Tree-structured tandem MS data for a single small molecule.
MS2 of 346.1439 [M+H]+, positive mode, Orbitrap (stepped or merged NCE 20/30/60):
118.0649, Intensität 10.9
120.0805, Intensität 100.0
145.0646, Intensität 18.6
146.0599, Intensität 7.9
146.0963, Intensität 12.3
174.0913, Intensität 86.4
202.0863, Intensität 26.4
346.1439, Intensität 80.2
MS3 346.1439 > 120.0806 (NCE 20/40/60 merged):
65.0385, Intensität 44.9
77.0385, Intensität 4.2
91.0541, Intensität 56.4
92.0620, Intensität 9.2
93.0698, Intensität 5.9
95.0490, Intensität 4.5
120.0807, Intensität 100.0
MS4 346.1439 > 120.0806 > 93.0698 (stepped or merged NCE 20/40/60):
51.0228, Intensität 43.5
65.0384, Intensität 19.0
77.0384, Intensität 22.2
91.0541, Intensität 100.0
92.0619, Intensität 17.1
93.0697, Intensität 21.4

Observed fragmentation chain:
C22H20NO3+ -(C14H10O3)-> C8H10N+ -(CHN)-> C7H9+
Composition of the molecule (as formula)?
C22H19NO3
Identify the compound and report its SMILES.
Cc1ccc(N2CC(C(=O)Oc3cccc4ccccc34)CC2=O)cc1
